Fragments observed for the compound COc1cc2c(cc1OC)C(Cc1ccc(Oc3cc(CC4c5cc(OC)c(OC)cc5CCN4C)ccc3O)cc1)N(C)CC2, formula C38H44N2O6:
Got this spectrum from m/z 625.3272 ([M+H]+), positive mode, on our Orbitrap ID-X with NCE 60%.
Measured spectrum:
**LARGE (> 30 %)** 206.1181
**MEDIUM (5–30 %)** 151.0756 158.0726 165.0915 174.0679 175.0994 189.0912 190.0866 191.0943 204.1024 213.0920 239.1065
